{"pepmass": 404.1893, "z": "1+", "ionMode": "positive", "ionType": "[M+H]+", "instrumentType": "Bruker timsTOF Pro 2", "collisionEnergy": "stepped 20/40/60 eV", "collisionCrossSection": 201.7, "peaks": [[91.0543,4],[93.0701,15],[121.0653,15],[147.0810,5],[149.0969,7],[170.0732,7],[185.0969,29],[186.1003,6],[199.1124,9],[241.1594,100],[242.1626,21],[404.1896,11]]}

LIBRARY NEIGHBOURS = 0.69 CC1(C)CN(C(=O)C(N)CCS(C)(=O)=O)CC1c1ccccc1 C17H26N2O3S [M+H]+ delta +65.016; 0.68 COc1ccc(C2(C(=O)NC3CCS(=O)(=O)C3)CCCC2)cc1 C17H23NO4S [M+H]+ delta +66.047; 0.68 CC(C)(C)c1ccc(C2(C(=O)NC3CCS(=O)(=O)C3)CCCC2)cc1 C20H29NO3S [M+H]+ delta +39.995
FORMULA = C22H29NO4S
NAME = N-(1,1-dioxo-1lambda6-thiolan-3-yl)-3-(4-methoxyphenyl)adamantane-1-carboxamide
SMILES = COc1ccc(C23CC4CC(CC(C(=O)NC5CCS(=O)(=O)C5)(C4)C2)C3)cc1
